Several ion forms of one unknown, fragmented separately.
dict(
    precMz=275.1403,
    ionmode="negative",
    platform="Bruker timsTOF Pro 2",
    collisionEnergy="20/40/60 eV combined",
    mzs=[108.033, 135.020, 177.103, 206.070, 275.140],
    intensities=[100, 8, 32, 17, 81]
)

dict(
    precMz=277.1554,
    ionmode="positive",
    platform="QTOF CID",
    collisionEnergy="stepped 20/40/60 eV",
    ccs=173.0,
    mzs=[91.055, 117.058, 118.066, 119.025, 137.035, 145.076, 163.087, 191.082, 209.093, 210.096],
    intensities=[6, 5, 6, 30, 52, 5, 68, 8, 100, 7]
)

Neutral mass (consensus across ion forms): 276.1476 from 275.1403 as [M-H]-, 276.1481 from 277.1554 as [M+H]+
Formula: C15H20N2O3
Fragments: from the [M-H]- precursor, 206.070 C10H10N2O3-, 177.103 C10H13N2O-, 135.020 C6H3N2O2-, 108.033 C5H4N2O-
Smiles: O=C(Nc1ccc(OC2CCCC2)nc1)C(O)C1CC1
